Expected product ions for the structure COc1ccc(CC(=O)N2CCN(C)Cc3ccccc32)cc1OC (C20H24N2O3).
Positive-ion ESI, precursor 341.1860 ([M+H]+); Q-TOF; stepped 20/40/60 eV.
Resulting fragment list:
151.076:100 132.081:74 310.144:74 163.123:70 341.187:63 117.058:26 107.050:22 134.097:21 120.081:16 91.055:9 135.044:8 236.129:6
